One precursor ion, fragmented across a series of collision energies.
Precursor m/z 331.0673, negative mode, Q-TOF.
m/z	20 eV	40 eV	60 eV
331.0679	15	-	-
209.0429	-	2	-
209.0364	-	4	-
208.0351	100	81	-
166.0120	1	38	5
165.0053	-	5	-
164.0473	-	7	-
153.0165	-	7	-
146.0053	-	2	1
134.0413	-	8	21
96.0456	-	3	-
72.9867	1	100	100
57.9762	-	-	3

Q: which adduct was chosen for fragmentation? [M-H]-. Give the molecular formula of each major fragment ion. 208.0351 C9H7FN3S-. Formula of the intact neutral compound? C15H13FN4O2S. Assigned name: 3-{5-[(4-fluorophenyl)methyl]-1,3,4-thiadiazol-2-yl}-1-[(furan-2-yl)methyl]urea. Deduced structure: O=C(NCc1ccco1)Nc1nnc(Cc2ccc(F)cc2)s1.
